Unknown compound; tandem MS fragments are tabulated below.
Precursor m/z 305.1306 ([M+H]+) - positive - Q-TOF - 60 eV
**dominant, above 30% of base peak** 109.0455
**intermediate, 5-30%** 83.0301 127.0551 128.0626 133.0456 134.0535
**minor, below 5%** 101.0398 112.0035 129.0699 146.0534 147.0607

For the [M+H]+ case the neutral comes to 305.1306 - 1.0073 = 304.1233 Da.
45 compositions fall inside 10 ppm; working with C16H17FN2O3 (+3.3 ppm; RDBE 9).
Going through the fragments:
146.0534 C10H7F+, loss of C6H11N2O3
134.0535 C9H7F+, loss of C7H11N2O3
133.0456 C9H6F+, loss of C7H12N2O3
128.0626 C10H8+, loss of C6H10FN2O3
109.0455 C7H6F+, loss of C9H12N2O3; fluorobenzyl
Which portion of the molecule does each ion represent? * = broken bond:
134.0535 *CC(C*)c1cccc(F)c1
133.0456 *CC(C*)c1cccc(F)c1
128.0626 *c1cccc(C2CC(*)C2)c1
109.0455 *C(*)c1cccc(F)c1
Verdict: CCOc1nc(C(=O)NC2CC(c3cccc(F)c3)C2)co1 (formula C16H17FN2O3).
